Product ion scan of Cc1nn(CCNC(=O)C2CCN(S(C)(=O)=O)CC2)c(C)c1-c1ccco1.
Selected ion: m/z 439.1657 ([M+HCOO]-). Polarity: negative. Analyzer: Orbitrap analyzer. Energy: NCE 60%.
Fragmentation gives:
mz_array = [44.9976, 93.9961, 133.0762, 161.0710]
intensity_array = [1.00, 0.38, 0.08, 0.72]
